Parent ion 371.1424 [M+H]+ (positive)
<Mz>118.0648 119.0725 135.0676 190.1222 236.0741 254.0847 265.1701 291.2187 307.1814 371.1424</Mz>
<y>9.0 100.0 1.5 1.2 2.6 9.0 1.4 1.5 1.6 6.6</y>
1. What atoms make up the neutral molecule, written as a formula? C20H22N2O3S
2. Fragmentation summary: 254.0847 C12H16NO3S+, 119.0725 C8H9N+, 118.0648 C8H8N+
3. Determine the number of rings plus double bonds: 11
4. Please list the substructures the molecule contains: amide, aniline nitrogen, sulfonamide, benzene ring
5. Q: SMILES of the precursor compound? CC(=O)N1CCc2ccc(S(=O)(=O)N3CCc4ccccc43)cc2CC1
6. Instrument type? Orbitrap ID-X
7. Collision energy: NCE 20%
